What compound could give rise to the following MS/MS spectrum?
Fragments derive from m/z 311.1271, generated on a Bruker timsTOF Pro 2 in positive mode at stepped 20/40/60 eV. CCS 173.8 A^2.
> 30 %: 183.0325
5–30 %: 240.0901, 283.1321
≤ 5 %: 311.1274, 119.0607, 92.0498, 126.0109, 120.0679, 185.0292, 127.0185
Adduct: [M+H]+
Neutral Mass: 310.1197
Precursor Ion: C14H20ClN4O2+
Fragments: 283.1321 C13H20ClN4O+, 240.0901 C11H15ClN3O+, 183.0325 C8H8ClN2O+
Neutral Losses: CO (carbon monoxide) to 283.1321
Formula: C14H19ClN4O2
Rdbe: 7
Smiles: CC1C(=O)NCCCN1C(=O)c1cnc(N(C)C)c(Cl)c1
